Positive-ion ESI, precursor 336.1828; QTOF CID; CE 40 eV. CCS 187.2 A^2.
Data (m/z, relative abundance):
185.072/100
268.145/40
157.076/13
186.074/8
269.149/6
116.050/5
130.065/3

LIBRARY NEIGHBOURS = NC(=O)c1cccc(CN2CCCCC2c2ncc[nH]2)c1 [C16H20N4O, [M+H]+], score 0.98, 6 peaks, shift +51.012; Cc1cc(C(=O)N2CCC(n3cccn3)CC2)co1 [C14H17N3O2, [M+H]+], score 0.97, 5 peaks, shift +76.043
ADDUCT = [M+H]+
CANDIDATE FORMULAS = C8H24ClF2N9O (-1.5 ppm), C19H21N5O (+2.7 ppm), C14H27FN3O3P (-5.6 ppm), C15H27ClFN3O2 (-6.1 ppm); 26 CHNOPSFCl formulas within 10 ppm
FORMULA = C19H21N5O
FRAGMENTS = 268.145 C16H18N3O+, 185.072 C11H9N2O+, 157.076 C10H9N2+
GROUPS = amide, benzene ring, pyrrolidine, pyrazole
SMILES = Cc1ccnn1-c1ccc(C(=O)N2CCCC2Cn2cccn2)cc1
